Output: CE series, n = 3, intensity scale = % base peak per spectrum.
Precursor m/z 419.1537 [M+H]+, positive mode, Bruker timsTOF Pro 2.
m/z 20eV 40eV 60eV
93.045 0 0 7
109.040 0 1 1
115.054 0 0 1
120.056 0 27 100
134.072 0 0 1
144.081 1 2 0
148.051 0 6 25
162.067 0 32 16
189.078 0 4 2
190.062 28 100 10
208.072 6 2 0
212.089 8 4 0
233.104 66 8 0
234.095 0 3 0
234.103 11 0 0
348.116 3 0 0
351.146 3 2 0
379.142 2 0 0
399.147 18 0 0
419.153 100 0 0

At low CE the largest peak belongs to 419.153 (C20H21F2N4O4+); by high CE, 120.056 (C6H6N3+) is largest.
{"fragments": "399.147 C20H20FN4O4+; 233.104 C11H13N4O2+; 148.051 C7H6N3O+; 120.056 C6H6N3+", "formula": "C20H20F2N4O4", "smiles": "Cc1oc(-c2cnn(C)c2)nc1C(=O)N1CCOC(c2cccc(OC(F)F)c2)C1"}
